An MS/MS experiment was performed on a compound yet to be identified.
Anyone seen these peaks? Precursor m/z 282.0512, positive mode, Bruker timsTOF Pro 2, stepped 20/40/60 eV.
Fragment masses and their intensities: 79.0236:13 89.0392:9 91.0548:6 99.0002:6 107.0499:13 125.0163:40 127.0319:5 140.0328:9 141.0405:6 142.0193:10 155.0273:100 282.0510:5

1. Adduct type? [M+H]+
2. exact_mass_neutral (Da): 281.0430
3. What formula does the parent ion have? C11H12ClF3NO2+
4. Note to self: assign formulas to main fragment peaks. 141.0405 C4H6F3NO+; 140.0328 C4H5F3NO+; 79.0236 C2H3F2N+
5. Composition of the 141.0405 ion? C4H6F3NO+
6. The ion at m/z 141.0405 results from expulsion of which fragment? C7H6ClO
7. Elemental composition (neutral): C11H11ClF3NO2
8. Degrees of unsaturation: 5
9. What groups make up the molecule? amide; benzene ring; trifluoromethyl; aryl chloride
10. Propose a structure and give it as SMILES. Cc1cccc(Cl)c1OCC(=O)NCC(F)(F)F
